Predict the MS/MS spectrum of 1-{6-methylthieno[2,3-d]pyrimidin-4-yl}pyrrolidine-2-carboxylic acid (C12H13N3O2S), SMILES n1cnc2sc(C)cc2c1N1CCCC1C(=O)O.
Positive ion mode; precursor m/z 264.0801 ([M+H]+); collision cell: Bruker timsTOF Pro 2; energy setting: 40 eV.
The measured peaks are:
strong (>30%): 220.0907 [C11H14N3S+] 178.0437 [C8H8N3S+] 191.0514 164.0406 190.0438 [C9H8N3S+] 218.0751 [C11H12N3S+] 151.0328 [C7H7N2S+] 264.0807 [C12H14N3O2S+]
medium (5-30%): 166.0433 [C7H8N3S+] 150.0246 [C7H6N2S+] 149.0170 [C7H5N2S+]
